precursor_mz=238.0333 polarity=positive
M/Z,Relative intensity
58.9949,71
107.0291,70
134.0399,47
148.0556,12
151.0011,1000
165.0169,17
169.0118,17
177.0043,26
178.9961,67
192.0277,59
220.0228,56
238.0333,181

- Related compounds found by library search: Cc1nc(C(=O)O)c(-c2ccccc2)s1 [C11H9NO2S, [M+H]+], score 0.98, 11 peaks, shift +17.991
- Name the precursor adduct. [M+H]+
- From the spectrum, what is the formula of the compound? C11H8FNO2S
- Major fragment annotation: 220.0228 C11H7FNOS+, 192.0277 C10H7FNS+
- Functional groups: carboxylic acid, benzene ring, thiazole, aryl fluoride
- Elucidated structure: Cc1nc(C(=O)O)c(-c2ccc(F)cc2)s1
- Which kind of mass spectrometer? Orbitrap ID-X
- Energy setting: 45% (normalized)
